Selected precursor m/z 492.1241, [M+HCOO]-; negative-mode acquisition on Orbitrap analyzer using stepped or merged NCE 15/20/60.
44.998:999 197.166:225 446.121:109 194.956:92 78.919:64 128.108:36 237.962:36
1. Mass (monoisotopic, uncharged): 447.1270
2. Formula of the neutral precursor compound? C20H26BrN5O2
3. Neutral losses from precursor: CH2O2 (formic acid from the adduct) to 446.121
4. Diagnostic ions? 78.919 = bromide
5. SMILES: CCCC(C)NC(=O)C1CCCN(C(=O)c2ccc(Br)cc2-n2cncn2)C1
